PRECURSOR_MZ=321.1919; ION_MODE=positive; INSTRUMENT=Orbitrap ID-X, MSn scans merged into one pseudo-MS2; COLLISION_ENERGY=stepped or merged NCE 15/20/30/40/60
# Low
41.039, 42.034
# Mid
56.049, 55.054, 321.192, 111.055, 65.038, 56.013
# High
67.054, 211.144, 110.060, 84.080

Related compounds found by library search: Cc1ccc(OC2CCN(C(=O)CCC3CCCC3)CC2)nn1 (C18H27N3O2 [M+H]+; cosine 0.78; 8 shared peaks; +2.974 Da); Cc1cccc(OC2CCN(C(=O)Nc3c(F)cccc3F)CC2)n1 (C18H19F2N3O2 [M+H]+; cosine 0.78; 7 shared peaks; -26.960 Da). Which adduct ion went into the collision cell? [M+H]+. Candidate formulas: C16H24N4O3 (-0.7 ppm), C16H32O2S2 (+0.8 ppm), C9H24N10OS (-2.8 ppm), C11H24F4N4O2 (+3.4 ppm), C15H28O7 (+3.5 ppm); 11 CHNOPSFCl formulas within 5 ppm. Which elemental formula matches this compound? C16H24N4O3. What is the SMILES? Cc1cnc(OC2CCN(C(=O)NCC3CCCO3)CC2)nc1.
